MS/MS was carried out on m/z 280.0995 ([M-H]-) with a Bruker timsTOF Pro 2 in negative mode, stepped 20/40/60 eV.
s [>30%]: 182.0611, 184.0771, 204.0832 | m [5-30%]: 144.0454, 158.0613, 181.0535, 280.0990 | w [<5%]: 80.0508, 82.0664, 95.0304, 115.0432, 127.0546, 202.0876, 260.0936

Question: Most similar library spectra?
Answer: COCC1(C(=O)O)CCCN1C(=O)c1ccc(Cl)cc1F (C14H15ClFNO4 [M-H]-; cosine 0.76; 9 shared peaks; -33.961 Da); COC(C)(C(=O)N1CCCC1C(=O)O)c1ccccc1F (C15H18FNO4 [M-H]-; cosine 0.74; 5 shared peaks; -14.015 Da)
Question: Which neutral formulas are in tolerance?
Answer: C14H16FNO4 (+1.6 ppm), C12H18F3NOS (+2.3 ppm), C8H17FN5O3P (+5.2 ppm), C7H19N7OS2 (-8.8 ppm); 25 CHNOPSFCl formulas within 10 ppm
Question: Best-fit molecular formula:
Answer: C14H16FNO4
Question: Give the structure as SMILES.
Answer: COCC1(C(=O)O)CCCN1C(=O)c1ccccc1F
Question: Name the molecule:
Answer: 1-(2-fluorobenzoyl)-2-(methoxymethyl)pyrrolidine-2-carboxylic acid
